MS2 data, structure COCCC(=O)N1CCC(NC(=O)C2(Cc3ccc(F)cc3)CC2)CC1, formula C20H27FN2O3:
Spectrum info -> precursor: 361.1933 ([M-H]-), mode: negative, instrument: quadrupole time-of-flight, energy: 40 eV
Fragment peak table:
95.0297 269
122.0611 50
147.0609 111
149.0763 999
175.0552 82
175.0578 78
275.1554 132
275.1637 26
329.1662 421
329.1750 108
330.1740 37
Ion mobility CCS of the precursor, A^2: 194.3
